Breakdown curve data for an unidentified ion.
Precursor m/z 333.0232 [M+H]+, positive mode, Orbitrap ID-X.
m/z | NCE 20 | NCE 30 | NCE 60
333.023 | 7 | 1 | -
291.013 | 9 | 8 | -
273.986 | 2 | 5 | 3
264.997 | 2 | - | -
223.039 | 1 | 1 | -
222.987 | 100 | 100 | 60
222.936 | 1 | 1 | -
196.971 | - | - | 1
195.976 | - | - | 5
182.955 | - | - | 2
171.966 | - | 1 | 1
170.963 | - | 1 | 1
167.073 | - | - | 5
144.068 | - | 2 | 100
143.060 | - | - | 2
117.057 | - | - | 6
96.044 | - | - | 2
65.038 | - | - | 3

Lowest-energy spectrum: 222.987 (C9H8BrN2+) on top. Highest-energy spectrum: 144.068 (C9H8N2+) on top.
1. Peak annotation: 222.987 C9H8BrN2+, 144.068 C9H8N2+
2. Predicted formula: C15H13BrN2O2
3. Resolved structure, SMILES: c1coc(C2CC(c3ccc(Br)cc3)=NN2C(C)=O)c1
